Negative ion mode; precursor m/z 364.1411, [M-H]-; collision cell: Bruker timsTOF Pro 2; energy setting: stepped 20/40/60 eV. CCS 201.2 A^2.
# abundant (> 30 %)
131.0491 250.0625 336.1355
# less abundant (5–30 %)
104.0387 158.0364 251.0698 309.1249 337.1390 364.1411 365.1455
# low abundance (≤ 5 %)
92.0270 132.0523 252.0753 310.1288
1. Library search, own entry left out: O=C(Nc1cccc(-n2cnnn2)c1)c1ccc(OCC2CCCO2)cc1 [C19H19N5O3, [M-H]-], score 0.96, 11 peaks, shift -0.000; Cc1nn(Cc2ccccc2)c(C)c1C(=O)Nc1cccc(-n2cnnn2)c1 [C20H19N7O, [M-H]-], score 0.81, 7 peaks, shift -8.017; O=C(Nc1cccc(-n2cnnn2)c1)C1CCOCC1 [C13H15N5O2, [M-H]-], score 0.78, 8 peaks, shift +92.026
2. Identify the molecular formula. C19H19N5O3
3. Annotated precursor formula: C19H18N5O3-
4. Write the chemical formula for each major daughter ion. 251.0698 C16H11O3-, 131.0491 C9H7O-
5. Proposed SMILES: c1nnnn1-c1ccc(NC(=O)c2ccc(OCC3CCCO3)cc2)cc1
6. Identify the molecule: 4-[(oxolan-2-yl)methoxy]-N-[4-(1H-1,2,3,4-tetrazol-1-yl)phenyl]benzamide
